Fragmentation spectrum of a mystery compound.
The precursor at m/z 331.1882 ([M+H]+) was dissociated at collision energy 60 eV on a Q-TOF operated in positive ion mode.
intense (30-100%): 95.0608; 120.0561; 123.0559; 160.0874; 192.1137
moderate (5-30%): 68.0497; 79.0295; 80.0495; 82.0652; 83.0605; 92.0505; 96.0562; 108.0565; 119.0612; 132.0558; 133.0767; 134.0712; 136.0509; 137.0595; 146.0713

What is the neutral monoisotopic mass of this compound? 330.1804. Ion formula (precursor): C16H23N6O2+. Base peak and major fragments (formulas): 192.1137 C10H14N3O+; 160.0874 C9H10N3+; 123.0559 C6H7N2O+; 120.0561 C6H6N3+; 95.0608 C5H7N2+. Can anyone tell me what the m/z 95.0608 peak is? C5H7N2+. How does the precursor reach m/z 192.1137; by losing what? C6H9N3O. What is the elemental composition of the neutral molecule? C16H22N6O2. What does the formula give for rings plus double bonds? 9. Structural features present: amide; methoxy; aniline nitrogen; pyrrolidine; imidazole; pyrimidine. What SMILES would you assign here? COC1CC(CNC(=O)Cn2cncc2C)N(c2ccncn2)C1.
